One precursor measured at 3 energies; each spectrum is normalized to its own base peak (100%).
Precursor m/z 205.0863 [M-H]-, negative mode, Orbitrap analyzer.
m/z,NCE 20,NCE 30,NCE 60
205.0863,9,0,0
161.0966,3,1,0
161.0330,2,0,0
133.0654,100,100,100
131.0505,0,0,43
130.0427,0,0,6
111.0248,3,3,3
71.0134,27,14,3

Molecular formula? C12H14O3. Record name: 2-(2,3-dihydro-1H-inden-5-yloxy)propanoic acid. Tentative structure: CC(Oc1ccc2c(c1)CCC2)C(=O)O.
